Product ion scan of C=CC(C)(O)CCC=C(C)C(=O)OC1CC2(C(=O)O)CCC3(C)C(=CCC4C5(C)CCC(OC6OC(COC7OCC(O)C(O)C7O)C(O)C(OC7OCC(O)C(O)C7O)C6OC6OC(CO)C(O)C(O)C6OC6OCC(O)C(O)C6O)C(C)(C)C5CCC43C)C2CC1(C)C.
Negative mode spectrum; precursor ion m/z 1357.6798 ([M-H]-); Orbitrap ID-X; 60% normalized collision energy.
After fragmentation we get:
- ABUNDANT (30-100%): 71.0135 [C3H3O2-] 85.0291 [C4H5O2-] 113.0242 [C5H5O3-] 471.3459 [C30H47O4-]
